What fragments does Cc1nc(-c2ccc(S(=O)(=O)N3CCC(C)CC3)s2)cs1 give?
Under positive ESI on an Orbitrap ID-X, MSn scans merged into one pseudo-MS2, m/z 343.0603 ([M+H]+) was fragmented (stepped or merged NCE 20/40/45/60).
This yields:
56.0494	78
68.9792	47
70.9949	47
82.9949	57
94.9949	318
96.0027	202
97.0106	45
98.0963	168
124.0214	75
126.9669	114
138.9670	164
139.9748	244
167.9936	335
178.9858	109
179.9936	274
181.0014	237
182.0093	54
195.9884	293
243.9555	134
343.0599	999
